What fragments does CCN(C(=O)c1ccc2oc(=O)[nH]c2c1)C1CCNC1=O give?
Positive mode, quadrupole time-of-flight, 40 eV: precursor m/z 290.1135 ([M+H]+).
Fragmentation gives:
162.0198 (1.00) <C8H4NO3+>; 134.0239 (0.23) <C7H4NO2+>; 129.1031 (0.17) <C6H13N2O+>; 106.0295 (0.13) <C6H4NO+>; 101.1082 (0.16) <C5H13N2+>; 84.0816 (0.04) <C5H10N+>; 78.0352 (0.03) <C5H4N+>; 72.0819 (0.10) <C4H10N+>
CCS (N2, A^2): 168.2
